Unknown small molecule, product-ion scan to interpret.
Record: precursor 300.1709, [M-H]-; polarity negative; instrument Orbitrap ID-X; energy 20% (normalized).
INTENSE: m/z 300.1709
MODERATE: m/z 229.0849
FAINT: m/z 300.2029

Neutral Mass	301.1790
Fragments	229.0849 C12H11N3O2-
Formula	C17H23N3O2
Groups	amide, benzene ring, pyrazole
Smiles	CCCCCOc1ccc(C(=O)Nc2cc(C)nn2C)cc1
